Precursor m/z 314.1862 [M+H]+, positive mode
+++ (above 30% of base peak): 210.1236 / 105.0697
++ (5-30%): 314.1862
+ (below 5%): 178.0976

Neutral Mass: 313.1790
Formula: C18H23N3O2
Smiles: COCc1cc(=O)n(Cc2ccccc2C)c(N2CCCC2)n1
Instrument: Orbitrap ID-X
Collision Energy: NCE 30%
